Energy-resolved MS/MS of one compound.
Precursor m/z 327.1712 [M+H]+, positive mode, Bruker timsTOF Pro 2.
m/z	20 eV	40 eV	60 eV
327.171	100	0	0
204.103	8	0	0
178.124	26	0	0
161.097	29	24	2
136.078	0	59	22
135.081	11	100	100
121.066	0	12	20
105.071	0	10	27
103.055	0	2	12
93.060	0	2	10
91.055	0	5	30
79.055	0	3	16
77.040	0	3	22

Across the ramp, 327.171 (C19H23N2O3+) is the base peak at the low end and 135.081 (C9H11O+) at the high end.
1. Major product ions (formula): 178.124 C11H16NO+, 161.097 C11H13O+, 136.078 C8H10NO+, 135.081 C9H11O+, 121.066 C8H9O+, 105.071 C8H9+, 103.055 C8H7+, 91.055 C7H7+
2. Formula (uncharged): C19H22N2O3
3. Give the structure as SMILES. COc1cccc(NC(=O)N2CCCc3cc(OC)ccc3C2)c1
